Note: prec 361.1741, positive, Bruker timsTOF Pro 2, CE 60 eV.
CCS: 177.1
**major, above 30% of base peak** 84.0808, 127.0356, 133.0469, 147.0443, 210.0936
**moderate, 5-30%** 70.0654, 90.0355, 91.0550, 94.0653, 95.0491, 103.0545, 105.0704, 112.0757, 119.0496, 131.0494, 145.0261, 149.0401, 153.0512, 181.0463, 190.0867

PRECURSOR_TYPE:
[M+H]+
Exact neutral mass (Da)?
360.1661
What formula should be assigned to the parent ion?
C17H24F3N2O3+
List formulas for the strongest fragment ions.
147.0443 C9H7O2+, 127.0356 C7H5F2+, 84.0808 C5H10N+
Looking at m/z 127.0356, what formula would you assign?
C7H5F2+
Proposed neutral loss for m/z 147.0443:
C8H17F3N2O
Write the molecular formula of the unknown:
C17H23F3N2O3
How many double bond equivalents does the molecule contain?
6
Groups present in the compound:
amide, alcohol, primary amine, benzene ring, trifluoromethyl
Report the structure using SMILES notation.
C(O)(COc1ccccc1C(F)(F)F)CN(C)C(=O)C1CCCC1N
